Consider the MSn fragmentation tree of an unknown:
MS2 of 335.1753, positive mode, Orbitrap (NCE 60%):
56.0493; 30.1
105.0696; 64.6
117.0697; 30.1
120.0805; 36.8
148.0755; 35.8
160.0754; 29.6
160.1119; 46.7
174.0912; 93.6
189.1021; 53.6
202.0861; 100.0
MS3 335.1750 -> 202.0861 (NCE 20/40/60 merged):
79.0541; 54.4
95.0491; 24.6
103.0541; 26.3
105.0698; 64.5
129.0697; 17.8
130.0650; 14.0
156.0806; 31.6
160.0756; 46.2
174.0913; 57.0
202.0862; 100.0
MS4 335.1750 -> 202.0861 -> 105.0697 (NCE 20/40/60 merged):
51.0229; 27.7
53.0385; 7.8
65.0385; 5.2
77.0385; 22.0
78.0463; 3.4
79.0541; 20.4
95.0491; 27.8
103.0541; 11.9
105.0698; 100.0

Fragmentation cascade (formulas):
C21H23N2O2+ -(C9H11N)-> C12H12NO2+ -(C4H3NO2)-> C8H9+
adduct	[M+H]+
formula	C21H22N2O2
smiles	Cc1ccc(N2C(=O)CC(N3CCc4ccccc4C3)C2=O)cc1C
name	3-(3,4-dihydroisoquinolin-2(1H)-yl)-1-(3,4-dimethylphenyl)pyrrolidine-2,5-dione
